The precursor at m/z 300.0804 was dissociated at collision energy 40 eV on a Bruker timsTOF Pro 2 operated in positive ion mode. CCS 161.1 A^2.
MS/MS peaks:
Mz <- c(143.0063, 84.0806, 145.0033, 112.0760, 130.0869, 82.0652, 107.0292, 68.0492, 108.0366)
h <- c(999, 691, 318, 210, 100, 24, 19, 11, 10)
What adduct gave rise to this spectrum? [M+H]+. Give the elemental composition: C14H15ClFNO3. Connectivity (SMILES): CC1(C(=O)O)CCN(C(=O)Cc2c(F)cccc2Cl)C1.
